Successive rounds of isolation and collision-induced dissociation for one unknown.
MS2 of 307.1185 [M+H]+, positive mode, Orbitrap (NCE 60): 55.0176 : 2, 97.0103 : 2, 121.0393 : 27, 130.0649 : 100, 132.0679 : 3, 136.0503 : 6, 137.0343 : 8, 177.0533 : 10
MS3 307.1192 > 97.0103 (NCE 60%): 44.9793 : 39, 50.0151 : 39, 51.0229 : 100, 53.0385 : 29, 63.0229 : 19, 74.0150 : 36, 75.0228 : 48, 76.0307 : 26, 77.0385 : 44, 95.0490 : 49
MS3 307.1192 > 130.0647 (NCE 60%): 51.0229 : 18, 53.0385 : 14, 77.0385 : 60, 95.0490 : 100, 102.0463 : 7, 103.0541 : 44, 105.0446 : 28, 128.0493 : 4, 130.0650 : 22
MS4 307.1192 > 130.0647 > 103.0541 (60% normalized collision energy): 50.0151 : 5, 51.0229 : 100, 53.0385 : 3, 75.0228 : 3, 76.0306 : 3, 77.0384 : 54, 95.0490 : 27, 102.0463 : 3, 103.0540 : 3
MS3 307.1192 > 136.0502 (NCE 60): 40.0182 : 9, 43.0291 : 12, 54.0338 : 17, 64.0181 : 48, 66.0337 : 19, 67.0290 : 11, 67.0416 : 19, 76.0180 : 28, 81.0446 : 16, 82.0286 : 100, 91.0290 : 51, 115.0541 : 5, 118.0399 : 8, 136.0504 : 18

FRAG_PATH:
C17H15N4O2+ -(C8H7N3O2)-> C9H8N+ -(CHN)-> C8H7+
C17H15N4O2+ -(C11H9NO)-> C6H6N3O+
FORMULA: C17H14N4O2
NAME: 5-{5-[2-(1H-INDOL-3-YL)ETHYL]-1,2,4-OXADIAZOL-3-YL}-1,2-DIHYDROPYRIDIN-2-ONE
SMILES: O=c1ccc(-c2noc(CCc3c[nH]c4ccccc34)n2)c[nH]1
